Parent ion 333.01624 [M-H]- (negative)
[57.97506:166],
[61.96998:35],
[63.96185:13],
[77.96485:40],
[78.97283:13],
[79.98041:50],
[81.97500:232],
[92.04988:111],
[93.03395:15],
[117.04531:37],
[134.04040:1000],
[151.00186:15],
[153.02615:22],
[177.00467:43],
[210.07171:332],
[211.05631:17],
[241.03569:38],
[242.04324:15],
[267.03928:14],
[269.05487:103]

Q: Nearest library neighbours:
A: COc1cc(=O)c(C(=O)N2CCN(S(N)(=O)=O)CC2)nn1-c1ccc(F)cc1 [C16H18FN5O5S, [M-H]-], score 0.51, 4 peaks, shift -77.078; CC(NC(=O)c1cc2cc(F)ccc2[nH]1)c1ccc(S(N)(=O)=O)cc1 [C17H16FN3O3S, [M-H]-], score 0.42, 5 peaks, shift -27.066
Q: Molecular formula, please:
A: C15H11FN2O2S2
Q: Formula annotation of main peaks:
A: 81.97500 C3NS-, 79.98041 H2NO2S-, 77.96485 NO2S-, 61.96998 NOS-
Q: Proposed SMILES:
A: NS(=O)(=O)c1ccc(-c2sncc2-c2ccc(F)cc2)cc1
Q: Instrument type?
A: Orbitrap ID-X
Q: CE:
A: NCE 60%
